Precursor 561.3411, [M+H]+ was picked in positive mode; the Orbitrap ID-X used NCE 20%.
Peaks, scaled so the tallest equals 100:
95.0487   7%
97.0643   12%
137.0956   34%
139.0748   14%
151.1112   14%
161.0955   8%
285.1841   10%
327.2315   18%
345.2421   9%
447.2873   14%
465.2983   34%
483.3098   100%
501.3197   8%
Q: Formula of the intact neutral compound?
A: C32H48O8
Q: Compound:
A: CUCURBITACIN Q1
Q: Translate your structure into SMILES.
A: CC(=O)OC(C)(C)C=CC(=O)C(C)(O)C1C(O)CC2(C)C3CC=C4C(CC(O)C(O)C4(C)C)C3(C)C(=O)CC12C
